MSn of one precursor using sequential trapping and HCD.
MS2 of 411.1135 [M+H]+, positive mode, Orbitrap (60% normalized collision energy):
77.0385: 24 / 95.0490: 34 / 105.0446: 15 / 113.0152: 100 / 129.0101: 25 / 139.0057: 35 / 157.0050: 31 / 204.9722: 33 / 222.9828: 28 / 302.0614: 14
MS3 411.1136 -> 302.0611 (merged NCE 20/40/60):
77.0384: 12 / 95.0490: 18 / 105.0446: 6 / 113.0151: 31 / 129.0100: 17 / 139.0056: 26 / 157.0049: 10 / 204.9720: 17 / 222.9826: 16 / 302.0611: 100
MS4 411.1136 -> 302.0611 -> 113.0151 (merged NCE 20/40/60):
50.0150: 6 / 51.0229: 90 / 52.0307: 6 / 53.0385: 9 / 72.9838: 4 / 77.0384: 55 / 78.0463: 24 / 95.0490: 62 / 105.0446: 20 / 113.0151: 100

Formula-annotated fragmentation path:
C19H24ClN2O4S+ -(C6H7NO)-> C13H17ClNO3S+ -(C7H11NO3S)-> C6H6Cl+
Formula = C19H23ClN2O4S
Smiles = COc1ccc(Cl)cc1S(=O)(=O)N1CCC(COc2ccncc2C)CC1
